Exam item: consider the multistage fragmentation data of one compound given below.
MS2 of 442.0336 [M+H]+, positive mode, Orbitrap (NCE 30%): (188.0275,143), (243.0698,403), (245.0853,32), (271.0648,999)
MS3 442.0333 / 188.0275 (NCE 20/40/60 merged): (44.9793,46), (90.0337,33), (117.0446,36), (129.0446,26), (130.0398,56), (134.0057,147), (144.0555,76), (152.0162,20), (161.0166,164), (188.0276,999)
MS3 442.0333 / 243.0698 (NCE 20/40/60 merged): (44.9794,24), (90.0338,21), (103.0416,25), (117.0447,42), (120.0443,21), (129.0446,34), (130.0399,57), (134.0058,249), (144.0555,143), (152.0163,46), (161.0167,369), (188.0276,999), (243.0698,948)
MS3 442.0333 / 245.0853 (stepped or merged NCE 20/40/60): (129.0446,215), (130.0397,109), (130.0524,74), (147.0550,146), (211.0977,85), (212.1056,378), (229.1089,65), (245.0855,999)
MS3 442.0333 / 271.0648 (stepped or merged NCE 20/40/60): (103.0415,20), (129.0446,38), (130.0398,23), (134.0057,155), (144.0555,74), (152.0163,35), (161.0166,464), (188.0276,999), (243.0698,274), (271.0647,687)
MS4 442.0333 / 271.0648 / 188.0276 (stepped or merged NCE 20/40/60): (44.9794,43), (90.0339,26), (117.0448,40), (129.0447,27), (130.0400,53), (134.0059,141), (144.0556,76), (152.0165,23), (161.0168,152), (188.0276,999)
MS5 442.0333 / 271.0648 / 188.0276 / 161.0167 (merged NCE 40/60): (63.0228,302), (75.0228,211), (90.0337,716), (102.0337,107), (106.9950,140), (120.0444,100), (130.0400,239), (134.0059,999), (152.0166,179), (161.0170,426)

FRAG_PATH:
C19H17BrN5OS+, minus C7H6BrNO gives C12H11N4S+
C19H17BrN5OS+, minus C7H4BrNO gives C12H13N4S+
C19H17BrN5OS+, minus C6H6BrN gives C13H11N4OS+
formula: C19H16BrN5OS
smiles: c1(SCC(=O)Nc2ccccc2Br)nc2ccccc2n2c(CC)nnc12
